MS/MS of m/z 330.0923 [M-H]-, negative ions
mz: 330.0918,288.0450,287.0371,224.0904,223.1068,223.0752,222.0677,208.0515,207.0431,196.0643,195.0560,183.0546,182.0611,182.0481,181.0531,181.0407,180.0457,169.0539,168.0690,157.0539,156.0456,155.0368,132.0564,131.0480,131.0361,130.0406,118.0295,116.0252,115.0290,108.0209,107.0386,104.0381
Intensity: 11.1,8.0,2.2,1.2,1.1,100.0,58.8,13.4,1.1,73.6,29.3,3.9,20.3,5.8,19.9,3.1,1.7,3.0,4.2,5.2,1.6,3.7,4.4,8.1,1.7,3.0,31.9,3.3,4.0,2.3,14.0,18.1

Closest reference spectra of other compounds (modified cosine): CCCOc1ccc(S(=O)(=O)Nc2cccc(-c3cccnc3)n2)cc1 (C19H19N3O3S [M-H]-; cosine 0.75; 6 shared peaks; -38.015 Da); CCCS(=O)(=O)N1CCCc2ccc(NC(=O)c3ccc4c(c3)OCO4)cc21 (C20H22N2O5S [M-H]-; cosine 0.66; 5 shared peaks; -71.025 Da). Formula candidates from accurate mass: C10H16F3N3O6 (+1.4 ppm), C16H17N3O3S (+1.6 ppm), C13H18FN3O4S (-1.9 ppm), C13H15F6NO2 (-3.4 ppm), C13H21N3O3S2 (-8.6 ppm); 65 CHNOPSFCl formulas within 10 ppm. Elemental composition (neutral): C16H17N3O3S. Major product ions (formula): 288.0450 C13H10N3O3S-; 132.0564 C7H6N3-; 116.0252 C6H2N3-; 115.0290 C7H3N2-; 104.0381 C6H4N2-. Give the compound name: N-(4-cyano-6-methylpyridin-2-yl)-4-(propan-2-yloxy)benzene-1-sulfonamide. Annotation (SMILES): Cc1cc(C#N)cc(NS(=O)(=O)c2ccc(OC(C)C)cc2)n1. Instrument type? Bruker timsTOF Pro 2. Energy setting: 40 eV. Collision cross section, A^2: 181.2.
